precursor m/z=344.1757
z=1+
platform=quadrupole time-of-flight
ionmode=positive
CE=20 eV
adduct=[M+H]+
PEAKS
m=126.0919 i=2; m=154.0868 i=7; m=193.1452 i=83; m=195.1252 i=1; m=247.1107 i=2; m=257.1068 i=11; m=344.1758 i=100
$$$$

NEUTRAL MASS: 343.1678
FORMULA: C14H25N5O3S
NEUTRAL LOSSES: C4H9NO (morpholine) to 257.1068
SMILES: CCc1nc(CN2CCCC(S(=O)(=O)N3CCOCC3)C2)n[nH]1
